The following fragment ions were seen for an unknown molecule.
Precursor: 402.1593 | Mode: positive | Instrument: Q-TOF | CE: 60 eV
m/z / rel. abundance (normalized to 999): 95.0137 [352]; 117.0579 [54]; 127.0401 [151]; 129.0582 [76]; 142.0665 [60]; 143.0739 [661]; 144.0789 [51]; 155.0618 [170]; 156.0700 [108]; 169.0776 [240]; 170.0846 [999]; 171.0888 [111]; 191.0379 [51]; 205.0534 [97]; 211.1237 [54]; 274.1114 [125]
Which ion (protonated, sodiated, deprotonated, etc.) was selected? [M+H]+
Neutral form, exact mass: 401.1506
Parent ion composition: C21H25ClN3O3+
Main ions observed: 274.1114 C15H17ClN3+; 205.0534 C11H10ClN2+; 170.0846 C11H10N2+; 143.0739 C10H9N+; 142.0665 C10H8N+; 129.0582 C9H7N+; 127.0401 C6H7O3+; 95.0137 C5H3O2+
Assign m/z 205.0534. C11H10ClN2+
Q: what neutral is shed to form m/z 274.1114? C6H8O3
Neutral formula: C21H24ClN3O3
Sum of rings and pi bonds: 11
Q: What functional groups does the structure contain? ester, amide, methoxy, benzene ring, pyrazole, aryl chloride
Structural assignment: COC(=O)C1(C(=O)N2Cc3cnn(-c4ccccc4Cl)c3CC(C)(C)C2)CC1
